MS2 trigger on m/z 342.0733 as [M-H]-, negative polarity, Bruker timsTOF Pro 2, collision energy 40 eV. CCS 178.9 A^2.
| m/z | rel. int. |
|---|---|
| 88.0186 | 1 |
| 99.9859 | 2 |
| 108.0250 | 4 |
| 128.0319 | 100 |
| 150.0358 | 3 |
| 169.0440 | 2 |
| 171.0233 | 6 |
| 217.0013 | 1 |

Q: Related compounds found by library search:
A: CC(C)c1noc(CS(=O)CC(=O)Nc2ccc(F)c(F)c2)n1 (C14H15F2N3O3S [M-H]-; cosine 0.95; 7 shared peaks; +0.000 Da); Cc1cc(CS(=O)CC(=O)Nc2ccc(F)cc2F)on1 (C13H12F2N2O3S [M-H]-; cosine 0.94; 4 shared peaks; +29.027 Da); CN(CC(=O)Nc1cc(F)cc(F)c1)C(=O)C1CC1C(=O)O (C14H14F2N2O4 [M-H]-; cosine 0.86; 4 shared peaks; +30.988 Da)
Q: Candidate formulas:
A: C14H15F2N3O3S (+1.0 ppm), C17H17N3OS2 (-2.1 ppm), C17H11F6N (+2.9 ppm), C7H15F5N5O3P (-7.8 ppm), C11H19F2N3O3S2 (-8.8 ppm); 91 CHNOPSFCl formulas within 10 ppm
Q: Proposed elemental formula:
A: C14H15F2N3O3S
Q: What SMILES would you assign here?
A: CC(C)c1noc(CS(=O)CC(=O)Nc2cc(F)ccc2F)n1
